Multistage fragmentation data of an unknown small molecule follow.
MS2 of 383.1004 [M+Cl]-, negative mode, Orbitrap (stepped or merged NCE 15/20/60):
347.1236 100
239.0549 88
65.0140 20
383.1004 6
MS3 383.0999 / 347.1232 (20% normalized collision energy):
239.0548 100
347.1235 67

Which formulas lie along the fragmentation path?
C16H15ClF3N6-, minus ClH gives C16H14F3N6-
FORMULA: C16H15F3N6
SMILES: c1ccc(-c2nc(NCc3cnn(C)c3C)cc(C(F)(F)F)n2)cn1
